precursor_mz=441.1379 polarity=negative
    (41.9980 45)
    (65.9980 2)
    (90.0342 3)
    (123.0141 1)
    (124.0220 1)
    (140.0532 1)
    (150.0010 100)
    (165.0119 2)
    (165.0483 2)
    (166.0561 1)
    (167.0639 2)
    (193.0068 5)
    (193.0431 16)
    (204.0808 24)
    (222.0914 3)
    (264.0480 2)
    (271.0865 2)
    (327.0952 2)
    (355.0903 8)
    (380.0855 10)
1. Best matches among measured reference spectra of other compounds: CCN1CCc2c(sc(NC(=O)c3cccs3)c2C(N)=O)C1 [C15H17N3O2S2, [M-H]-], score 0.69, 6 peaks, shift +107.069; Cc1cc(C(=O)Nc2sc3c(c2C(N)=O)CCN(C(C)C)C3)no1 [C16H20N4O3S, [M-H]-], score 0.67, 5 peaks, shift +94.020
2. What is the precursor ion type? [M-H]-
3. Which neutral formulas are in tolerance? C11H29Cl2FN8O3S (+1.7 ppm), C25H22N4O2S (-2.6 ppm), C26H28Cl2O2 (-3.3 ppm); 129 CHNOPSFCl formulas within 5 ppm
4. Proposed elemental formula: C25H22N4O2S
5. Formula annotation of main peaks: 193.0431 C9H9N2OS-, 150.0010 C7H4NOS-, 41.9980 CNO-
6. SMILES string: CN1CCc2c(sc(NC(=O)c3cc(-c4ccccc4)nc4ccccc34)c2C(N)=O)C1
7. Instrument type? Orbitrap ID-X
8. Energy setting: NCE 60%
